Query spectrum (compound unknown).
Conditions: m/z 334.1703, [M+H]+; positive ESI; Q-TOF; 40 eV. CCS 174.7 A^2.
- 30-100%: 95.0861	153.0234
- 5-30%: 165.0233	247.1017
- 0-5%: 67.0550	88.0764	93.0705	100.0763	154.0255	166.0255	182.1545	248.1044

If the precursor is [M+H]+, then M = 334.1703 - 1.0073 = 333.1630 Da.
Mass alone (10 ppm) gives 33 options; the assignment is C16H23N5OS, error +2.1 ppm, RDBE 8.
Assign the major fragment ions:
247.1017 C12H15N4S+, loss of morpholine (C4H9NO)
165.0233 C6H5N4S+, loss of C10H19NO
153.0234 C5H5N4S+, loss of C11H19NO
95.0861 C7H11+, loss of C9H13N5OS
88.0764 C4H10NO+, loss of C12H14N4S
Cleaved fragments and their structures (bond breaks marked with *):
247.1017 *C1CCCCC1CNc1ncnc2scnc12
165.0233 *CNc1ncnc2scnc12
153.0234 *Nc1ncnc2scnc12
95.0861 *CC1CCCCC1*
Match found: C16H23N5OS / c1nc(NCC2CCCCC2N2CCOCC2)c2ncsc2n1
